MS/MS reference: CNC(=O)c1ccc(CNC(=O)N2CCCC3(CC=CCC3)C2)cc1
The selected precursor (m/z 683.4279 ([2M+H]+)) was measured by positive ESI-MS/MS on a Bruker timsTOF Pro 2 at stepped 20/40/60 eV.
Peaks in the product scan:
**s (>30%)** 342.219
**m (5-30%)** 152.144, 178.123
**w (<5%)** 311.177
